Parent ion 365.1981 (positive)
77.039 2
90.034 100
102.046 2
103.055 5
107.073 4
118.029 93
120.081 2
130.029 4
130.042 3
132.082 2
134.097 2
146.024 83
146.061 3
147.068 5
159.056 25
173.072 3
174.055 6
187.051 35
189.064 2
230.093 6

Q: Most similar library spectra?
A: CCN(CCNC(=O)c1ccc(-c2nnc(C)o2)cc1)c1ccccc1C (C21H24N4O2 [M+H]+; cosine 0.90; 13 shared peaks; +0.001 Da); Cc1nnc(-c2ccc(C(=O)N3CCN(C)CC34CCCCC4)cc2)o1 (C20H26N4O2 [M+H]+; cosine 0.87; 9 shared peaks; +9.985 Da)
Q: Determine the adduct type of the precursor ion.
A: [M+H]+
Q: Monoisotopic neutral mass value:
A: 364.1899
Q: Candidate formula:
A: C21H24N4O2
Q: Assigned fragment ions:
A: 187.051 C10H7N2O2+, 118.029 C7H4NO+, 90.034 C6H4N+
Q: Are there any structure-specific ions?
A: 77.039 = phenyl
Q: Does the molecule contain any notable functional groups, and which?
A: amide; aniline nitrogen; benzene ring
Q: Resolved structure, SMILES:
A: CCN(CCNC(=O)c1cccc(-c2nnc(C)o2)c1)c1ccccc1C
Q: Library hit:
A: N-{2-[ethyl(2-methylphenyl)amino]ethyl}-3-(5-methyl-1,3,4-oxadiazol-2-yl)benzamide
Q: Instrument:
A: Bruker timsTOF Pro 2
Q: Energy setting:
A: 60 eV
Q: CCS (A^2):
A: 197.2
